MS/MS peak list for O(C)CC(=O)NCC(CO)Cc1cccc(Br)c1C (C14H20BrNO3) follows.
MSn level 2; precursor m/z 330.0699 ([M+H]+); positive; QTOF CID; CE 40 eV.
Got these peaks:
BEGIN PEAKS
x=104.0624, ab=6, annotation=C8H8+
x=127.0556, ab=3, annotation=C10H7+
x=128.0628, ab=10, annotation=C10H8+
x=129.0704, ab=67, annotation=C10H9+
x=143.0864, ab=18, annotation=C11H11+
x=144.0940, ab=100, annotation=C11H12+
x=182.9810, ab=56, annotation=C8H8Br+
x=223.0133, ab=3, annotation=C11H12Br+
END PEAKS
Collision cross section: 164.2
